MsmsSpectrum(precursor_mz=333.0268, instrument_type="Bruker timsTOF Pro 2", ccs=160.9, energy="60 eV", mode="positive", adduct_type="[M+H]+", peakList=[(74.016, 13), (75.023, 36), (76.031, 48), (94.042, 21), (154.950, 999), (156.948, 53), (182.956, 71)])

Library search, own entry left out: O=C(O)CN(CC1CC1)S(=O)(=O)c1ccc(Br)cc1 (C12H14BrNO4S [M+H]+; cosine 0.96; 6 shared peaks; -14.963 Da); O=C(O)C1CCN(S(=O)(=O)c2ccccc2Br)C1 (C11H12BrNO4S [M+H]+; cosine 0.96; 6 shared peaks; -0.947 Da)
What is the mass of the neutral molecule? 332.0194
Which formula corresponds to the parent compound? C12H17BrN2O2S
Give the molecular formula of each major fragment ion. 154.950 C6H4Br+; 76.031 C6H4+; 75.023 C6H3+
How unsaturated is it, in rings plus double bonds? 5
Can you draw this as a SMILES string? CNC1CCCN(S(=O)(=O)c2ccccc2Br)C1
